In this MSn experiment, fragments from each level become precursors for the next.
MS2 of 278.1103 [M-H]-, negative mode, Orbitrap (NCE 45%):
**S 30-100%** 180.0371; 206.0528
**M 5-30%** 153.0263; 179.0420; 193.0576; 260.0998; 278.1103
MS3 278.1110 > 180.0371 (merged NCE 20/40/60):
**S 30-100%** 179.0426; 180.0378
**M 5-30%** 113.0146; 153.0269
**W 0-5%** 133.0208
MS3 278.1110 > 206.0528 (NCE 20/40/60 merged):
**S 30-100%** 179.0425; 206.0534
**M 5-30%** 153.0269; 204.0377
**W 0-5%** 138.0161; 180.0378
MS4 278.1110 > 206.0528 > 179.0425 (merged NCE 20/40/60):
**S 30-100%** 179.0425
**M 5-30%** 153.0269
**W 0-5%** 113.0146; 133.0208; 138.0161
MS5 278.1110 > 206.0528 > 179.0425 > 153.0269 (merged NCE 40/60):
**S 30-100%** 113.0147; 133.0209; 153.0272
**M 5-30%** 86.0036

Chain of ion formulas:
C14H14F2N3O- -(C6H10O)-> C8H4F2N3-
C14H14F2N3O- -(C4H8O)-> C10H6F2N3- -(CHN)-> C9H5F2N2- -(C2H2)-> C7H3F2N2-
- Suggest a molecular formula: C14H15F2N3O
- What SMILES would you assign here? OC1CCC(Nc2cnc3cc(F)c(F)cc3n2)CC1
